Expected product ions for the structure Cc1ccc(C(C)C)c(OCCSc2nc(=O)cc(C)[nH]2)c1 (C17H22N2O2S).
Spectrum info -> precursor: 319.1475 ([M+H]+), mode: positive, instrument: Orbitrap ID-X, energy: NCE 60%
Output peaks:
- 169.0429/999 <C7H9N2OS+>
- 142.0319/561
- 110.0597/471
- 84.0440/441
- 126.0005/216 <C5H4NOS+>
- 86.0055/193
- 103.0321/170
- 42.0336/150
- 109.0393/136 <C5H5N2O+>
- 105.0695/131 <C8H9+>
- 121.0645/108 <C8H9O+>
- 128.0162/107
